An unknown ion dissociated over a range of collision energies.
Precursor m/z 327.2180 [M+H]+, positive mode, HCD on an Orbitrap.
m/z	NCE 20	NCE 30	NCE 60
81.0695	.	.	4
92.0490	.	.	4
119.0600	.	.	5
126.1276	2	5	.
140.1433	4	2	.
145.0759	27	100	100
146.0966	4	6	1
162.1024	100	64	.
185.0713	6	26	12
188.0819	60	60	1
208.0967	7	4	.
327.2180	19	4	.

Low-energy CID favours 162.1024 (C9H12N3+), whereas high-energy CID favours 145.0759 (C9H9N2+).
Question: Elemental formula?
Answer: C19H26N4O
Question: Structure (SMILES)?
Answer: c1(C(C)NC(=O)NC2CCC3CCCC3C2)nc2ccccc2[nH]1
